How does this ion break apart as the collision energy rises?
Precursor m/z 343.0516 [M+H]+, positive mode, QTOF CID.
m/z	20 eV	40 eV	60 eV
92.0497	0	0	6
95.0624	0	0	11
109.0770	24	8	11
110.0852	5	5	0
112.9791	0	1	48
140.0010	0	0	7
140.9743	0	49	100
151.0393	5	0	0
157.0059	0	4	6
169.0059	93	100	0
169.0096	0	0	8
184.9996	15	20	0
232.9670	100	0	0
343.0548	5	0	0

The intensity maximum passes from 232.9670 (C8H6ClO4S+) at low energy to 140.9743 (C6H2ClO2+) at high energy.
formula: C14H15ClN2O4S
smiles: CC1(C)CC1(C#N)NS(=O)(=O)c1cc2c(cc1Cl)OCCO2
